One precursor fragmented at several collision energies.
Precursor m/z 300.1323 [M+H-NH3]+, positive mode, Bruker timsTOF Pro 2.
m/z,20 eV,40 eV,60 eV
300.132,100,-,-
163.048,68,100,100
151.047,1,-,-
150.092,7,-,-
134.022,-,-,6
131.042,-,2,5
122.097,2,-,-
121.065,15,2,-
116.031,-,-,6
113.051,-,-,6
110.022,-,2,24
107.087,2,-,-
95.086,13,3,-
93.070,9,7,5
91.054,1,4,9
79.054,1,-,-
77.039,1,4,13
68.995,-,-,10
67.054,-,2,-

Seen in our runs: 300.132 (C14H17F3N3O+) tops the low-energy scan, 163.048 (C6H6F3N2+) tops the high-energy scan.
Give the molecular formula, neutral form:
C14H19F3N4O
Common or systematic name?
6-amino-N-{[1-methyl-3-(trifluoromethyl)-1H-pyrazol-5-yl]methyl}bicyclo[3.2.0]heptane-3-carboxamide
Output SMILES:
Cn1nc(C(F)(F)F)cc1CNC(=O)C1CC2CC(N)C2C1
